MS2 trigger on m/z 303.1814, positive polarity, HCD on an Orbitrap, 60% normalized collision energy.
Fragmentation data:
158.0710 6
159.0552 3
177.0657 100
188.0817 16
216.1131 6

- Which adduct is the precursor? [M+H]+
- Which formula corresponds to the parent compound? C16H22N4O2
- Structure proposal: Cc1ccn2cc(C(=O)NCCCN3CCOCC3)nc2c1
